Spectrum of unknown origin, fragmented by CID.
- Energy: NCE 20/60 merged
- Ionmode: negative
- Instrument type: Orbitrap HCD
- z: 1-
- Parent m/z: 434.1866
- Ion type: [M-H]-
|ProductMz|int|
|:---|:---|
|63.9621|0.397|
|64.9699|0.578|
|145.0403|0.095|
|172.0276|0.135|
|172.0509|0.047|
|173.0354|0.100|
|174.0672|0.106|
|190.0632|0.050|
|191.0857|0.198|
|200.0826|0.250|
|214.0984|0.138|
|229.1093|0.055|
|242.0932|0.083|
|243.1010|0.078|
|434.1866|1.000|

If [M-H]- is correct, the neutral compound is 434.1866 + 1.0073 = 435.1939 Da.
The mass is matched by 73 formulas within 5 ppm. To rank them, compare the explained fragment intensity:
C20H29N5O4S -0.3 ppm, 100%
C14H30N9O3PS +2.0 ppm, 96%
C11H31FN9O4PS -0.6 ppm, 82%
C13H35ClN7O3PS -2.2 ppm, 76%
The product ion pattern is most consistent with C20H29N5O4S (mass error -0.3 ppm, RDBE 9).
Fragment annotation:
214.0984 C12H12N3O-, loss of C8H16N2O3S
191.0857 C7H15N2O2S-, loss of C13H13N3O2
174.0672 C9H8N3O-, loss of C11H20N2O3S
64.9699 HO2S-, loss of C20H27N5O2
63.9621 O2S-, loss of C20H28N5O2
Fragment-to-structure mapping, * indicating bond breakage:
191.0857 *S(=O)(=O)N1CCN(CCC)CC1
Identified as 1-({2-METHYL-5-[4-(PYRROLIDINE-1-CARBONYL)-1H-PYRAZOL-5-YL]FURAN-3-YL}SULFONYL)-4-PROPYLPIPERAZINE (C20H29N5O4S); SMILES: CCCN1CCN(S(=O)(=O)c2cc(-c3[nH]ncc3C(=O)N3CCCC3)oc2C)CC1
